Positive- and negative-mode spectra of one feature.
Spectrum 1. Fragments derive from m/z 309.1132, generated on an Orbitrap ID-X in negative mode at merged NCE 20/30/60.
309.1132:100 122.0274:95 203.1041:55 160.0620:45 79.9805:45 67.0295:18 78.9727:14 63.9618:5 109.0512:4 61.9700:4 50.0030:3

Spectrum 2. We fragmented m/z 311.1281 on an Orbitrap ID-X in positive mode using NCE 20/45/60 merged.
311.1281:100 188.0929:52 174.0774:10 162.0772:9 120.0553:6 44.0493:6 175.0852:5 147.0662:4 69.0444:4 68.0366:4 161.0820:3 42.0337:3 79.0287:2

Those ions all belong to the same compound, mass 310.1205 from 309.1132 as [M-H]-; 310.1208 from 311.1281 as [M+H]+.
Neutral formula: C12H18N6O2S. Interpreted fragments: from the [M+H]+ precursor, 188.0929 C9H10N5+, 174.0774 C8H8N5+, 162.0772 C7H8N5+, 120.0553 C6H6N3+, 44.0493 C2H6N+. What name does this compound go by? N-(2-((6-(1H-pyrazol-1-yl)pyridazin-3-yl)amino)ethyl)propane-1-sulfonamide. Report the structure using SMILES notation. CCCS(=O)(=O)NCCNc1ccc(-n2cccn2)nn1.
